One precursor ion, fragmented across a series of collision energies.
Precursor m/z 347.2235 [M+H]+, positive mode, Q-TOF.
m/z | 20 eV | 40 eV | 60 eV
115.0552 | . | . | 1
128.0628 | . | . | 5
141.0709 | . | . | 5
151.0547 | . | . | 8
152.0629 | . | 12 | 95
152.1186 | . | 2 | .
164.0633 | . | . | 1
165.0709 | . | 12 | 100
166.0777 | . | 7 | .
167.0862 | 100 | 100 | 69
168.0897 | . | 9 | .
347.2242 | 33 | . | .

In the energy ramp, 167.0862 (C13H11+) starts as the base peak and 165.0709 (C13H9+) ends as it.
1. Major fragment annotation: 167.0862 C13H11+; 165.0709 C13H9+
2. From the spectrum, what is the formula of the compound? C22H26N4
3. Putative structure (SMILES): c1ccc(C(NCCc2nnc3n2CCCCC3)c2ccccc2)cc1
